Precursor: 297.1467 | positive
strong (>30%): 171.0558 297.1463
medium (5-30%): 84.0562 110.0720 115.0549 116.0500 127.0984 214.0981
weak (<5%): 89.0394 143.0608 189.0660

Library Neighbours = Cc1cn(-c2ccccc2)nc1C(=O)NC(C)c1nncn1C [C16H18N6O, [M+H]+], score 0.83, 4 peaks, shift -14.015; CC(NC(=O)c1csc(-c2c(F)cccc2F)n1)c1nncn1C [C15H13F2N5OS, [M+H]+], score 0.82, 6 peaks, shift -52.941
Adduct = [M+H]+
Formula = C15H16N6O
Precursor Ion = C15H17N6O+
Fragments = 214.0981 C12H12N3O+; 171.0558 C10H7N2O+; 127.0984 C5H11N4+; 110.0720 C5H8N3+; 84.0562 C3H6N3+
Rdbe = 11
Groups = amide; benzene ring; pyrazole
Smiles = CC(NC(=O)c1cc(-c2ccccc2)[nH]n1)c1nncn1C
Instrument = Bruker timsTOF Pro 2
Collision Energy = stepped 20/40/60 eV
Ccs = 174.3
